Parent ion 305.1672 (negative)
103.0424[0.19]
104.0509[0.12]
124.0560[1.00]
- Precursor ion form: [M-H]-
- Possible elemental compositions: C17H23FN2O2 (+0.4 ppm), C18H27O2P (-1.3 ppm), C20H22N2O (+4.1 ppm); 17 CHNOPSFCl formulas within 10 ppm
- Assigned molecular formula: C17H23FN2O2
- Structure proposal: Cc1ccc(NC(=O)C2COCCN2C2CCCC2)cc1F
- Instrument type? Bruker timsTOF Pro 2
- CE: 60 eV
- CCS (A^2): 177.5
